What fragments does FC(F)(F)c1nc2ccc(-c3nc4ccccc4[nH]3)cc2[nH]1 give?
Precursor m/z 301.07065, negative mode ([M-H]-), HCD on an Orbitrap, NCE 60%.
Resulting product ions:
strong (>30%): 301.06972
medium (5-30%): 241.05111 261.05706 281.06351
weak (<5%): 210.02733 216.05566 232.07433 300.06155
